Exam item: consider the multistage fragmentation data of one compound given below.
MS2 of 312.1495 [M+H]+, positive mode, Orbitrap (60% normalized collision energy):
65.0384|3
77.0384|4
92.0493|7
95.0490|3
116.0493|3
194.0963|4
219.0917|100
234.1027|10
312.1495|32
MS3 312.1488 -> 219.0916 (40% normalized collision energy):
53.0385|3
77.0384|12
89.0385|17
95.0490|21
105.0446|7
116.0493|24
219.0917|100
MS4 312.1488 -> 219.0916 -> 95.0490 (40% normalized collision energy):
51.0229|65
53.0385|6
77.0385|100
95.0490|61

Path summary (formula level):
C21H18N3+ -(C6H7N)-> C15H11N2+
Which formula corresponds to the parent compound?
C21H17N3
Structural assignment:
Cc1ccc2nc(-c3ccccc3)nc(-c3ccc(N)cc3)c2c1
